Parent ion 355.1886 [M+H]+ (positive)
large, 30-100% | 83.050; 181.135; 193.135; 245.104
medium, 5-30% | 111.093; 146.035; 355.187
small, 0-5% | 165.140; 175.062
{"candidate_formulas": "C18H22N6O2 (+2.5 ppm), C14H30N2O6S (-3.2 ppm), C10H27ClN10S (-4.6 ppm), C13H20F2N10 (-7.7 ppm), C12H27ClN6O4 (+8.7 ppm); 50 CHNOPSFCl formulas within 10 ppm", "formula": "C18H22N6O2", "precursor_ion": "C18H23N6O2+", "smiles": "Cc1nn(C)c(C)c1C1OCCC1CNC(=O)c1ccc2[nH]nnc2c1", "instrument": "Bruker timsTOF Pro 2", "collision_energy": "20 eV", "ccs": "180.4"}
